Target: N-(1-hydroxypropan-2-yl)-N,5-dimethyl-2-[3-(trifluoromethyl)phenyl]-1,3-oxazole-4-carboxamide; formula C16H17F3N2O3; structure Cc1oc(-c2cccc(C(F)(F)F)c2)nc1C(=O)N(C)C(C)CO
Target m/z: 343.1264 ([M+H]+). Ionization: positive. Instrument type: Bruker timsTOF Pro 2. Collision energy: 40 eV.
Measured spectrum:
HIGH (>30%) | 184.0380 [C9H5F3N+]; 254.0433 [C12H7F3NO2+]
MID (5-30%) | 72.0813 [C4H10N+]; 212.0328 [C10H5F3NO+]; 226.0488
LOW (<5%) | 267.0746 [C13H10F3N2O+]; 272.0537; 325.1163 [C16H16F3N2O2+]
CCS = 180.2
